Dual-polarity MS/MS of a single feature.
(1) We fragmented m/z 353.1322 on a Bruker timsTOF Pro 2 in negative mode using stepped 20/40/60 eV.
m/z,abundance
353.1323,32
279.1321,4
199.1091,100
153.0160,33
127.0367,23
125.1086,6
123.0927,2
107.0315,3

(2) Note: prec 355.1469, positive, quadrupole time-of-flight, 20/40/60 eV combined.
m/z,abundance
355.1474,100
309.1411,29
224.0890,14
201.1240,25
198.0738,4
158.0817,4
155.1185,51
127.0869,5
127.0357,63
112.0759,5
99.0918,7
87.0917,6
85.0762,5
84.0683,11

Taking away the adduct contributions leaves 354.1395 from 353.1322 as [M-H]-, 354.1396 from 355.1469 as [M+H]+.
Formula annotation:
C17H20F2N2O4
Top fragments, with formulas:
from the [M+H]+ precursor, 309.1411 C16H19F2N2O2+; 224.0890 C12H12F2NO+; 201.1240 C9H17N2O3+; 155.1185 C8H15N2O+; 127.0357 C7H5F2+
Any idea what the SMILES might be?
O=C(Cc1ccc(F)c(F)c1)N1CCN(C2(C(=O)O)CCOC2)CC1
